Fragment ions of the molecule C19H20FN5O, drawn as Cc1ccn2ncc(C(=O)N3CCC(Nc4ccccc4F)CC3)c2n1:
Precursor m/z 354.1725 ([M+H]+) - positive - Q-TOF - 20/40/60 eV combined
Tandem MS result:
105.045 44
132.056 53
160.052 999 C8H6N3O+
354.173 102 C19H21FN5O+
